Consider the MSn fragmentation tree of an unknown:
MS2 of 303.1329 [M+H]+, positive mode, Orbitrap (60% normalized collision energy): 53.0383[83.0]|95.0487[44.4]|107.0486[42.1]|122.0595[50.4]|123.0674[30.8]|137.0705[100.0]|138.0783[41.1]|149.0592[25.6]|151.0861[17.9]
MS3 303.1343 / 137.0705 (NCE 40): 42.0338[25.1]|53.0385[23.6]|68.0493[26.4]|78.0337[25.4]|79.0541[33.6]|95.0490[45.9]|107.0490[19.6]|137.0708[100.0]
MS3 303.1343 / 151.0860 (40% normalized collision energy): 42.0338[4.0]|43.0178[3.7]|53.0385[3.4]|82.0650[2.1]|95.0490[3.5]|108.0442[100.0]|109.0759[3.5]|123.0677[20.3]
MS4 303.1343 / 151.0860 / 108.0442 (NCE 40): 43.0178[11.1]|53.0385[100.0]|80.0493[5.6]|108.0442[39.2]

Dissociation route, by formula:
C16H19N2O4+, minus C9H10O3 gives C7H9N2O+
C16H19N2O4+, minus C8H8O3 gives C8H11N2O+, minus C2H5N gives C6H6NO+
Q: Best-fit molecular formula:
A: C16H18N2O4
Q: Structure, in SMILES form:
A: c1cc(OCC(=O)NN=C(C)c2ccc(C)o2)ccc1OC
Q: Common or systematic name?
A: 2-(4-methoxyphenoxy)-N'-[1-(5-methyl-2-furyl)ethylidene]acetohydrazide
